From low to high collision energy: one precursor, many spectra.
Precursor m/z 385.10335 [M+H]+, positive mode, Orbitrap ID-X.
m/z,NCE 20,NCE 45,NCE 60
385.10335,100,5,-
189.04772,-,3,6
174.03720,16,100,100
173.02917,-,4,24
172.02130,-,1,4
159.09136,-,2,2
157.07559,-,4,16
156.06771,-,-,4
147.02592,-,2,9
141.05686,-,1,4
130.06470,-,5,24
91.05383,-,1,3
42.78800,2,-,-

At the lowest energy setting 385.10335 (C20H21N2O2S2+) is the base peak; at the highest, 174.03720 (C10H8NS+) is.
FRAGMENTS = 174.03720 C10H8NS+; 173.02917 C10H7NS+
FORMULA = C20H20N2O2S2
SMILES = O=S(=O)(NCc1cccnc1-c1cccs1)c1ccc2c(c1)CCCC2
